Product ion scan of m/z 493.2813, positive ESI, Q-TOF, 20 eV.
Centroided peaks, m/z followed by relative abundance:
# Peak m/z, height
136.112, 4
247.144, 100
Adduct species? [2M+H]+. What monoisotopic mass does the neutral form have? 246.1368. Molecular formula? C14H18N2O2. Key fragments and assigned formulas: 247.144 C14H19N2O2+; 136.112 C9H14N+. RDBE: 7. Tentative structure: CC(C)c1cccc(NC(=O)C2CCC(=O)N2)c1. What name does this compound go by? 5-oxo-N-[3-(propan-2-yl)phenyl]pyrrolidine-2-carboxamide.
